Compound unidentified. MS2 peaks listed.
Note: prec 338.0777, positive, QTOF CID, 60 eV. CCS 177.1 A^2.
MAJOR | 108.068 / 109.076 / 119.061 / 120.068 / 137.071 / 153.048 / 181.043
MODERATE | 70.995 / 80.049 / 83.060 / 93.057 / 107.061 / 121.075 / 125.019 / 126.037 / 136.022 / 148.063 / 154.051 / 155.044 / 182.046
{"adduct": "[M+H]+", "formula": "C15H13F2N3O2S", "name": "N-(2,5-difluorophenyl)-2-[2-(2-oxopyrrolidin-1-yl)-1,3-thiazol-4-yl]acetamide", "smiles": "O=C1CCCN1c1nc(CC(=O)Nc2cc(F)ccc2F)cs1"}
